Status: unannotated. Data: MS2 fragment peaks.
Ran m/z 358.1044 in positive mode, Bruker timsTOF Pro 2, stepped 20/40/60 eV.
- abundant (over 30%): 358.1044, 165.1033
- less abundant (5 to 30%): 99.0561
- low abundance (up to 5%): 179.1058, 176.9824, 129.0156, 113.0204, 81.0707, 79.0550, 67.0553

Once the [M+H]+ adduct is accounted for, M = 358.1044 - 1.0073 = 357.0971 Da.
Got 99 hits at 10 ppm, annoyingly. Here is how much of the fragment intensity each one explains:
C11H21Cl2N5O4 +0.2 ppm, 100%
C14H16FN3O7 -0.3 ppm, 100%
C10H12F5N7O2 -0.4 ppm, 100%
C17H15N3O6 +2.9 ppm, 100%
C15H17F2N3O3S +3.5 ppm, 100%
Product-ion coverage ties C15H17F2N3O3S with C17H15N3O6; formula assigned as C15H17F2N3O3S (+3.5 ppm, RDBE 8).
MS2 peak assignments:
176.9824 C6H3F2O2S+, loss of C9H15N3O
99.0561 C4H7N2O+, loss of C11H11F2NO2S
ID: Cc1nnc(CC2CCC(NS(=O)(=O)c3ccc(F)cc3F)C2)o1  FORMULA: C15H17F2N3O3S
